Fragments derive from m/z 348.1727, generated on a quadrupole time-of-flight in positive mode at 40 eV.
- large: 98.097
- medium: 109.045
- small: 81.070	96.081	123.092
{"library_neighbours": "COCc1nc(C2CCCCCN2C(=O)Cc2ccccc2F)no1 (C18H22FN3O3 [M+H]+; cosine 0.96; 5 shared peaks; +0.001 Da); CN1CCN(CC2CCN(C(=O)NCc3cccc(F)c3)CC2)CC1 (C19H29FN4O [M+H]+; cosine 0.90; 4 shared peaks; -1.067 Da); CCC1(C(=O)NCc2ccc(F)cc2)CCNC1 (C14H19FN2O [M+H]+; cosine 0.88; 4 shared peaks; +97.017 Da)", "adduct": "[M+H]+", "candidate_formulas": "C18H22FN3O3 (+2.6 ppm), C14H28ClF2NO4 (-6.0 ppm), C17H30ClNO2S (-9.1 ppm), C16H21F4N3O (+9.6 ppm); 52 CHNOPSFCl formulas within 10 ppm", "formula": "C18H22FN3O3", "fragments": "109.045 C7H6F+, 98.097 C6H12N+", "diagnostic_ions": "109.045 = fluorobenzyl", "name": "2-(3-fluorophenyl)-1-{2-[5-(methoxymethyl)-1,2,4-oxadiazol-3-yl]azepan-1-yl}ethan-1-one", "smiles": "COCc1nc(C2CCCCCN2C(=O)Cc2cccc(F)c2)no1"}
